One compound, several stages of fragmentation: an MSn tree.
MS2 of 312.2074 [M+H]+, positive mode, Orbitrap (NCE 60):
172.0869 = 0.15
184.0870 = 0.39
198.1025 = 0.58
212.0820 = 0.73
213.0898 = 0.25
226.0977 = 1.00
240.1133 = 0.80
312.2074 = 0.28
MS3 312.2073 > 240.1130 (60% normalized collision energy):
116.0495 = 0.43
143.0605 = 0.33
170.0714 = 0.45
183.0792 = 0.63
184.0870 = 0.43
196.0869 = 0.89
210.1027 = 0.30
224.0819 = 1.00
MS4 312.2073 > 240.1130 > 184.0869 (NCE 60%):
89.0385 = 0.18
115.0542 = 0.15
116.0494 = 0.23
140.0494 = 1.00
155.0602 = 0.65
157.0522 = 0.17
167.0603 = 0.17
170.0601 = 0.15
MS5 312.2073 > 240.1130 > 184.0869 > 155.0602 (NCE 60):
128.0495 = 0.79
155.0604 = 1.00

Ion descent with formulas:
C19H26N3O+ -(C5H12)-> C14H14N3O+ -(C3H4O)-> C11H10N3+ -(CH3N)-> C10H7N2+
Formula: C19H25N3O
Assigned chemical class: 3-pyridinecarbonitriles
Q: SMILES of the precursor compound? CCCCCc1nc(N)c(C#N)c(-c2ccco2)c1CCCC
Identity: 2-amino-5-butyl-4-(furan-2-yl)-6-pentylpyridine-3-carbonitrile
